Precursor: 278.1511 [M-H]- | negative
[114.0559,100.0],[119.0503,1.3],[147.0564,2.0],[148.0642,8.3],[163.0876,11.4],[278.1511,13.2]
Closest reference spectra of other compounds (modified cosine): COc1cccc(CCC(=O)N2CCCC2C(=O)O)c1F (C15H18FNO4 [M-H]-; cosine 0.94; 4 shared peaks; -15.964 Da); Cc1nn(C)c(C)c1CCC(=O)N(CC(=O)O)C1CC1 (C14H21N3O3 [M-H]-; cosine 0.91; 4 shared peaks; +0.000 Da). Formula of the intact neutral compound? C14H21N3O3. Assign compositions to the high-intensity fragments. 163.0876 C9H11N2O-; 148.0642 C8H8N2O-; 114.0559 C5H8NO2-. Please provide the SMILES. Cc1nn(C)c(C)c1CCC(=O)N1CCCC1C(=O)O. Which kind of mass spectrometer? Orbitrap ID-X, MSn scans merged into one pseudo-MS2. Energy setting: merged NCE 20/30/40/60.
